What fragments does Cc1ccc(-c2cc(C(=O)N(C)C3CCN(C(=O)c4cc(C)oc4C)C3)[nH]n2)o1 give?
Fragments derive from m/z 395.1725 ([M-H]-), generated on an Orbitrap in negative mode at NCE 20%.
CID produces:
ABUNDANT: m/z 204.077 [C10H10N3O2-]	395.172 [C21H23N4O4-]
LESS ABUNDANT: m/z 138.055 [C7H8NO2-]	256.108 [C14H14N3O2-]
LOW ABUNDANCE: m/z 147.056 [C8H7N2O-]	199.087	338.150
